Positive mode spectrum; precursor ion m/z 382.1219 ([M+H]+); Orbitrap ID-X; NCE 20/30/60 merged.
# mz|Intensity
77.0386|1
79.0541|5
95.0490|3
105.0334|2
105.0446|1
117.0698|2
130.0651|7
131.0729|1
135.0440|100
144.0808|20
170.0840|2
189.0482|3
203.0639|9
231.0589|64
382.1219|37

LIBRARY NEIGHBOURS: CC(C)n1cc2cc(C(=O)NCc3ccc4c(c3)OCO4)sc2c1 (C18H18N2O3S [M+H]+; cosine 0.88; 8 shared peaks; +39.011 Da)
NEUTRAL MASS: 381.1147
FORMULA: C20H19N3O3S
PRECURSOR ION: C20H20N3O3S+
FRAGMENTS: 231.0589 C12H11N2OS+; 203.0639 C11H11N2S+; 189.0482 C10H9N2S+; 135.0440 C8H7O2+; 130.0651 C9H8N+; 79.0541 C6H7+
SMILES: Cc1ccccc1-n1ccnc1SCC(=O)NCc1ccc2c(c1)OCO2
